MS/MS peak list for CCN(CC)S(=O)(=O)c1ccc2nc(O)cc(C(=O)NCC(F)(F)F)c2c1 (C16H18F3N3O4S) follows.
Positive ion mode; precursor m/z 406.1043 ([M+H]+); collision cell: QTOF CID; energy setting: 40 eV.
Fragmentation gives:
(270.0616 100),(287.0647 63),(271.0692 52) = C12H10F3N2O2+,(406.1064 30) = C16H19F3N3O4S+
(128.0503 10),(253.0582 6) = C12H8F3N2O+,(286.0575 5),(335.0330 5) = C12H10F3N2O4S+
(72.0819 5) = C4H10N+,(269.0532 4) = C12H8F3N2O2+,(241.0581 2) = C11H8F3N2O+,(188.0353 2)
(259.0681 2),(160.0397 2),(213.0640 2)
CCS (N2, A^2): 193.7
